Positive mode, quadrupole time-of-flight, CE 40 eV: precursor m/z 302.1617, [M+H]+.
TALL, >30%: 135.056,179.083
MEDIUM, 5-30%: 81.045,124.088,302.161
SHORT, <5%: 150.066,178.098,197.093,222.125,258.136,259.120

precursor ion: C15H20N5O2+
formula: C15H19N5O2
groups: amide, imidazole, pyrazole
smiles: CC1Cc2c(C(=O)N3CCn4cncc4C3)n[nH]c2C(C)O1
